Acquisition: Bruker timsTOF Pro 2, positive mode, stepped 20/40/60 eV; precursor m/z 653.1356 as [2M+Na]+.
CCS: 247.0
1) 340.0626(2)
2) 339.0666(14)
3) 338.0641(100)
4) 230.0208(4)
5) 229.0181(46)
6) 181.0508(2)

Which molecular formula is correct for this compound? C17H14FNO2S
Ion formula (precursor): C34H28F2N2NaO4S2+
What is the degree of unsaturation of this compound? 11
